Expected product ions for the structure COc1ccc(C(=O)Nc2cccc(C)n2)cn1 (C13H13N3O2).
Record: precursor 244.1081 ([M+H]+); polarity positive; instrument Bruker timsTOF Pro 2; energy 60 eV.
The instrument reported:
93.0212 <100> (C5H3NO+) / 95.0133 <54> / 108.0447 <36> (C6H6NO+) / 136.0399 <20> (C7H6NO2+) / 92.0500 <15> (C6H6N+) / 66.0103 <14> / 80.0497 <12> (C5H6N+) / 81.0339 <11> / 65.0394 <8> / 65.0264 <8> (C4H3N+) / 68.0497 <6> (C4H6N+) / 79.0184 <6> (C5H3O+) / 78.0349 <4> (C5H4N+) / 107.0368 <2> (C6H5NO+)
